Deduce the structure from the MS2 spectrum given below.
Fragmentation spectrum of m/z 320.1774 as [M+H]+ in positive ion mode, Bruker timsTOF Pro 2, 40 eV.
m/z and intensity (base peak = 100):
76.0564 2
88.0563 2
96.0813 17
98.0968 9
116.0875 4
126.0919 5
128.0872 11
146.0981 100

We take [M+H]+, so the intact neutral weighs 320.1774 - 1.0073 = 319.1701 Da.
10 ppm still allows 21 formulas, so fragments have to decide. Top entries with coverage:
C10H22FN9S -0.5 ppm, 100%
C17H22FN3O2 +1.6 ppm, 100%
C14H23F2N3O3 -2.0 ppm, 100%
C10H19F2N9O +6.5 ppm, 100%
C12H20F3N7 -9.7 ppm, 100%
Fragment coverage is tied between C17H22FN3O2 and C12H20F3N7; the assignment is C17H22FN3O2 (+1.6 ppm, RDBE 8).
Annotated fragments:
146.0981 C7H13FNO+, loss of C10H10N2O
128.0872 C7H11FN+, loss of C10H12N2O2
126.0919 C7H12NO+, loss of C10H11FN2O
116.0875 C6H11FN+, loss of C11H12N2O2
98.0968 C6H12N+, loss of C11H11FN2O2
96.0813 C6H10N+, loss of C11H13FN2O2
Here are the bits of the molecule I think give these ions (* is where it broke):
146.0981 *CN1CCCC(F)(CO)C1
128.0872 *CN1CCCC(F)(C*)C1
126.0919 *CN1CCCC(*)(CO)C1
These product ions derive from Cc1ccccc1Cc1noc(CN2CCCC(F)(CO)C2)n1, molecular formula C17H22FN3O2.
